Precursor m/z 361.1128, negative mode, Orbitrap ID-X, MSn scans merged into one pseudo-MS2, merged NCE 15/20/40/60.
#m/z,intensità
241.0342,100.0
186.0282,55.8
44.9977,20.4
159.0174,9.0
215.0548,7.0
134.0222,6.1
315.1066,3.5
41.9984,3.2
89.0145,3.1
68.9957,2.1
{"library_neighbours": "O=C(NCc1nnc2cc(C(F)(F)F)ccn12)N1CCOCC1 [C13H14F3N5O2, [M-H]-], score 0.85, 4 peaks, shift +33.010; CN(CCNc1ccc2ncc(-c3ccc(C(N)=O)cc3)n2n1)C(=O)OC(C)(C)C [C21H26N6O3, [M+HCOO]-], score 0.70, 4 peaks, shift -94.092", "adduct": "[M+HCOO]-", "formula": "C13H15F3N4O2", "fragments": "315.1066 C13H14F3N4O2-, 241.0342 C9H4F3N4O-, 215.0548 C8H6F3N4-, 186.0282 C7H3F3N3-, 44.9977 CHO2-, 41.9984 CNO-", "rdbe": "7", "smiles": "CC(C)(C)OC(=O)NCc1nnc2cc(C(F)(F)F)ccn12"}
